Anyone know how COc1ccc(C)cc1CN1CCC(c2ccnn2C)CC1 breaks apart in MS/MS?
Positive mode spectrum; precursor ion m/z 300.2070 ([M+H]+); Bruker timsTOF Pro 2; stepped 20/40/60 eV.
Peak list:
77.040 0.108;
79.056 0.118;
103.055 0.104;
105.071 0.637;
107.087 0.045;
135.082 1.000;
300.208 0.256
